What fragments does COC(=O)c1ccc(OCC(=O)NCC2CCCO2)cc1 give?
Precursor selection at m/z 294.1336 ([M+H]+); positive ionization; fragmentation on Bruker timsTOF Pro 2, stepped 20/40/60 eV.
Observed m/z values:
tall | 85.0650	103.0182	135.0446	165.0550	210.0770	262.1076	276.1234	294.1343
medium | 67.0545	75.0232	77.0389	91.0548	96.0809	105.0342	114.0914	119.0127	120.0207	121.0283	153.0548	222.0768
Collision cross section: 175.6
